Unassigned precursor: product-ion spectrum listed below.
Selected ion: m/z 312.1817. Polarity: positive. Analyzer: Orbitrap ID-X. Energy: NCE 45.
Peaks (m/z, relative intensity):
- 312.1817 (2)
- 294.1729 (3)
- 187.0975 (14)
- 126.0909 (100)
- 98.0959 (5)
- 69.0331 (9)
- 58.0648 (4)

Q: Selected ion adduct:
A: [M+H]+
Q: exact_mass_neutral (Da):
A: 311.1746
Q: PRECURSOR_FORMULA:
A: C17H22N5O+
Q: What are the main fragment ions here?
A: 187.0975 C10H11N4+; 126.0909 C7H12NO+; 69.0331 C4H5O+
Q: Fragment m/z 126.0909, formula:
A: C7H12NO+
Q: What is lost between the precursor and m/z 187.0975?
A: C7H11NO
Q: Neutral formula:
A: C17H21N5O
Q: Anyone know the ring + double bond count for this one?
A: 10
Q: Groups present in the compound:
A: lactam; aniline nitrogen; pyridine; pyrimidine
Q: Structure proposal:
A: Cc1nc(NC(C)CN2CCCC2=O)cc(-c2ccccn2)n1
